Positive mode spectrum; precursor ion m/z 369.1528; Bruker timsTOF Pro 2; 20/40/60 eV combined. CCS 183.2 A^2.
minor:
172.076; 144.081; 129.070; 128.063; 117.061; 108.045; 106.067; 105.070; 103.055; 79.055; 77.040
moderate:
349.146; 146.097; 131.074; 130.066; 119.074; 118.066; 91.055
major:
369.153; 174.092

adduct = [M+H]+
neutral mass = 368.1449
precursor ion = C20H19F2N4O+
fragments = 349.146 C20H18FN4O+, 174.092 C11H12NO+, 129.070 C10H9+, 91.055 C7H7+
neutral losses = FH (hydrogen fluoride) to 349.146
diagnostic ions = 91.055 = benzyl/tropylium
formula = C20H18F2N4O
rdbe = 13
groups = lactam, aniline nitrogen, benzene ring, pyrimidine
smiles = O=C1CCCN1c1cccc(CNc2nc(C(F)F)nc3ccccc23)c1
